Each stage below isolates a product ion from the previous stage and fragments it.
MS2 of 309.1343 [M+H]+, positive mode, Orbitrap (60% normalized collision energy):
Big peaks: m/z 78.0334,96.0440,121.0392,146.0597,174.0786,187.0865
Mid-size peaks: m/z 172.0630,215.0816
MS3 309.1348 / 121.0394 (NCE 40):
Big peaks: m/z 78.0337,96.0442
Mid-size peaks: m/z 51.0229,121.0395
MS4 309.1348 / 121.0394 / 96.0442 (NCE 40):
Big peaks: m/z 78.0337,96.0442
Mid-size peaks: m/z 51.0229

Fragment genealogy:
C17H17N4O2+, minus C11H12N2O gives C6H5N2O+
Formula	C17H16N4O2
Smiles	COc1ccc(-c2cc(C(=O)Nc3ccccn3)n(C)n2)cc1
Name	EiM08-38451
